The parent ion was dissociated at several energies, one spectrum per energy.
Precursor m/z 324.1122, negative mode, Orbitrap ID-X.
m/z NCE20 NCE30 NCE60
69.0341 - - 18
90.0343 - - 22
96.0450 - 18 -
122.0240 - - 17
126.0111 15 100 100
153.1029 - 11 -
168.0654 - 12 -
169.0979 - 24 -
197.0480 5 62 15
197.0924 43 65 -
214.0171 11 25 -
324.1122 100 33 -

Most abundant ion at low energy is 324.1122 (C15H19ClN3O3-); at high energy it is 126.0111 (C6H5ClN-).
Question: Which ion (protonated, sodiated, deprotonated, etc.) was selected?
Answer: [M-H]-
Question: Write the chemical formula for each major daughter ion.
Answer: 197.0924 C9H13N2O3-, 197.0480 C9H10ClN2O-, 169.0979 C8H13N2O2-, 168.0654 C8H10NO3-, 153.1029 C8H13N2O-, 126.0111 C6H5ClN-, 96.0450 C5H6NO-, 90.0343 C6H4N-
Question: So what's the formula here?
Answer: C15H20ClN3O3
Question: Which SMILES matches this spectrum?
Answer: CC(C(=O)Nc1ccccc1Cl)N1CCC(O)(C(N)=O)CC1
